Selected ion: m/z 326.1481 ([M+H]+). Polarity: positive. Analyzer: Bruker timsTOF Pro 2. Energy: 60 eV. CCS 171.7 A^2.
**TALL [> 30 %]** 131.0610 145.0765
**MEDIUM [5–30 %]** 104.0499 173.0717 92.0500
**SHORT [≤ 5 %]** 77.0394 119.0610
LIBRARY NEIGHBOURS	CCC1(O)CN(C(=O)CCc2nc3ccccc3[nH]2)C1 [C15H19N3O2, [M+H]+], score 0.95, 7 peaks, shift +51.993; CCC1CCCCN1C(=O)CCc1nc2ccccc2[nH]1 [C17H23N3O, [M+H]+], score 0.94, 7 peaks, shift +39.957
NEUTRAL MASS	325.1402
CANDIDATE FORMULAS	C16H18F3N3O (+1.9 ppm), C14H15N9O (+2.7 ppm), C13H22F3N3OS (-8.4 ppm), C12H25Cl2N5O (-8.6 ppm); 36 CHNOPSFCl formulas within 10 ppm
FORMULA	C16H18F3N3O
GROUPS	amide, benzene ring, piperidine, imidazole, trifluoromethyl
SMILES	O=C(CCc1nc2ccccc2[nH]1)N1CCCC(C(F)(F)F)C1
